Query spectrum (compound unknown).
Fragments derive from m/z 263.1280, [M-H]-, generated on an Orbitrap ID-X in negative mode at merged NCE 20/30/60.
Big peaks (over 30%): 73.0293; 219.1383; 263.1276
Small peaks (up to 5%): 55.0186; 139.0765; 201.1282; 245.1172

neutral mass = 264.1362
precursor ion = C15H19O4-
formula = C15H20O4
class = Prenol lipids / Terpene lactones
smiles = CC1=CC2OC(=O)C(C)C2CCC(C(=O)O)=CCC1
